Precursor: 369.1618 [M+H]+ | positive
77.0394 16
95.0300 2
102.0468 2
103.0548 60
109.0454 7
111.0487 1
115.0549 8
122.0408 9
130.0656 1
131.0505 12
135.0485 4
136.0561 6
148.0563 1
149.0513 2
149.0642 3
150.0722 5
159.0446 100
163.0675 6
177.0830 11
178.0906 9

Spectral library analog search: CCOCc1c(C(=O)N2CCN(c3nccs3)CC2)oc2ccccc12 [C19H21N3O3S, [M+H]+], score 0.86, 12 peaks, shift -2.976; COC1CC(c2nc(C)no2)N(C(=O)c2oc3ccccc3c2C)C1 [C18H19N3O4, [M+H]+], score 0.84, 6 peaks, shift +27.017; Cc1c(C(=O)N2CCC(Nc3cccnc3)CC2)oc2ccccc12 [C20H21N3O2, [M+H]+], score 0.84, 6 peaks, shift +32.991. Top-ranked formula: C21H21FN2O3. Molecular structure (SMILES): COCc1c(C(=O)N2CCN(c3ccccc3F)CC2)oc2ccccc12. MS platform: Bruker timsTOF Pro 2. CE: 60 eV. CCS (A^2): 188.3.
